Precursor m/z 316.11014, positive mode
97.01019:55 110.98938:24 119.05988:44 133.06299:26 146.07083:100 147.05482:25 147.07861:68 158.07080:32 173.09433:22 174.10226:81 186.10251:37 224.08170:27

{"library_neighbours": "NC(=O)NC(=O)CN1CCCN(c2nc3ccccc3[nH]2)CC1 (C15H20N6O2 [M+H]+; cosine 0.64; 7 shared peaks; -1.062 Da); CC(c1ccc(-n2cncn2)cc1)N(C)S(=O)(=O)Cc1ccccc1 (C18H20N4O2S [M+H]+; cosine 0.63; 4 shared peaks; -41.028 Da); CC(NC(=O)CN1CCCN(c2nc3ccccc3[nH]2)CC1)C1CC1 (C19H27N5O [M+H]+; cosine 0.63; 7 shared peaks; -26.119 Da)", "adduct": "[M+H]+", "formula": "C16H17N3O2S", "fragments": "174.10226 C10H12N3+, 147.07861 C8H9N3+, 146.07083 C8H8N3+", "groups": "ketone, alcohol, benzene ring, thiophene, imidazole", "smiles": "O=C(Cn1c(NCCCO)nc2ccccc21)c1cccs1", "name": "2-{2-[(3-hydroxypropyl)amino]-1H-benzimidazol-1-yl}-1-(2-thienyl)ethanone", "instrument": "Orbitrap ID-X", "collision_energy": "60% (normalized)"}
